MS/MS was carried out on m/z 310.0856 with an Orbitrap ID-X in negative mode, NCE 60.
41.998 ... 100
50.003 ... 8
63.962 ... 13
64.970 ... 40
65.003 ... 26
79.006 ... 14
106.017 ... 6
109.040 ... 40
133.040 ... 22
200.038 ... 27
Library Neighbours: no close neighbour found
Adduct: [M-H]-
Neutral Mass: 311.0940
Formula: C13H17N3O4S
Smiles: n1nc(C2CC2)oc1-c1ccc(S(=O)(=O)NCC(C)C)o1
Name: 5-(5-CYCLOPROPYL-1,3,4-OXADIAZOL-2-YL)-N-(2-METHYLPROPYL)FURAN-2-SULFONAMIDE
